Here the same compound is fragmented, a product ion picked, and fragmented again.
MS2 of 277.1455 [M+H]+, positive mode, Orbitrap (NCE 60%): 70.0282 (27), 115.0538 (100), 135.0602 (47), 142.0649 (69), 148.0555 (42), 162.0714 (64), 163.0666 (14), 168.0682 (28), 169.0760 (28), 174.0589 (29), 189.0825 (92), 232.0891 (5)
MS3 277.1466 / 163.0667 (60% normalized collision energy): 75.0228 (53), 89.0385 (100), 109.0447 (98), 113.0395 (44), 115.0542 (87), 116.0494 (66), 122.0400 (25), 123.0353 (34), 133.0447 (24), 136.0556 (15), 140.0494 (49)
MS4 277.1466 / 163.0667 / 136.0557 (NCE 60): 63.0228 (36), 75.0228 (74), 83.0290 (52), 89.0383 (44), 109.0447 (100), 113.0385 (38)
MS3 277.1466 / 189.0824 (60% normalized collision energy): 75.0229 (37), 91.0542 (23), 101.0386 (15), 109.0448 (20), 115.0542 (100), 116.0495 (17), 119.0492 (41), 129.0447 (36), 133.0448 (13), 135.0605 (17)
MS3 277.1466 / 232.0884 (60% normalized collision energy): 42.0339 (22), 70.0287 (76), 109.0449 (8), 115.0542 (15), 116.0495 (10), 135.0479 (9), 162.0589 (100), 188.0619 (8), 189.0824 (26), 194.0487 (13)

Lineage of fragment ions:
C14H18FN4O+, minus C5H10N2O gives C9H8FN2+, minus CHN gives C8H7FN+
C14H18FN4O+, minus C3H8N2O gives C11H10FN2+
C14H18FN4O+, minus C2H7N gives C12H11FN3O+
Elemental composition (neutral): C14H17FN4O. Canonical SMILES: CCNC(=O)NC(C)c1ccc(-n2cccn2)c(F)c1.
